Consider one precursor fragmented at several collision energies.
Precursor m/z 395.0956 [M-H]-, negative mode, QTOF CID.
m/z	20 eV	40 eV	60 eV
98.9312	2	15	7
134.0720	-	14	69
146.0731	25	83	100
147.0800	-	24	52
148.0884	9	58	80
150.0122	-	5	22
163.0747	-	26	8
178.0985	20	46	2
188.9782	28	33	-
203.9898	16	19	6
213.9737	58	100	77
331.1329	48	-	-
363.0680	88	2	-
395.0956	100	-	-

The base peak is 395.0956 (C17H20ClN4O3S-) when the collision energy is low and 146.0731 (C8H8N3-) when it is high.
{"fragments": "363.0680 C16H16ClN4O2S-, 213.9737 C8H5ClNO2S-, 203.9898 C7H7ClNO2S-, 188.9782 C7H6ClO2S-, 178.0985 C9H12N3O-, 148.0884 C8H10N3-, 146.0731 C8H8N3-, 134.0720 C7H8N3-", "formula": "C17H21ClN4O3S", "smiles": "O(C)C1CC(c2nc(C3CC3)n[nH]2)N(S(=O)(=O)c2c(C)cccc2Cl)C1"}
